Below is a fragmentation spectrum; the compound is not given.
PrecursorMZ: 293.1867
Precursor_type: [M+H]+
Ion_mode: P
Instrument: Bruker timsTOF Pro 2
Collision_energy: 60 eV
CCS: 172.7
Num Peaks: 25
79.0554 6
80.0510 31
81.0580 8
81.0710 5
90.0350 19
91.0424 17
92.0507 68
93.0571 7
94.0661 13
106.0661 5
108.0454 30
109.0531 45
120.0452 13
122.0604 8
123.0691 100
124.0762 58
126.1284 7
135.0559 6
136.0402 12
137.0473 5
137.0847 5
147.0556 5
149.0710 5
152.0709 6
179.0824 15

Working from [M+H]+: M = 293.1867 - 1.0073 = 292.1794 Da.
A 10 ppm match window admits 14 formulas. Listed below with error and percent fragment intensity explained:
C9H24N8OS +0.2 ppm, 64%
C16H24N2O3 +2.5 ppm, 100%
C10H25N6O2P +6.0 ppm, 62%
C9H21FN8O2 +7.8 ppm, 80%
C11H22F2N6O -9.9 ppm, 78%
Most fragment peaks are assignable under C16H24N2O3, so it is kept (+2.5 ppm, RDBE 6).
What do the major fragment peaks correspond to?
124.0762 C7H10NO+, loss of C9H15NO2
123.0691 C7H9NO+, loss of C9H16NO2
109.0531 C6H7NO+, loss of C10H18NO2
108.0454 C6H6NO+, loss of C10H19NO2
92.0507 C6H6N+, loss of C10H19NO3
90.0350 C6H4N+, loss of C10H21NO3
80.0510 C5H6N+, loss of C11H19NO3
The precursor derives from 1-(2-methoxy-6-methylpyridine-4-carbonyl)-6,6-dimethylazepan-4-ol (C16H24N2O3), SMILES c1(OC)cc(C(=O)N2CCC(O)CC(C)(C)C2)cc(C)n1.
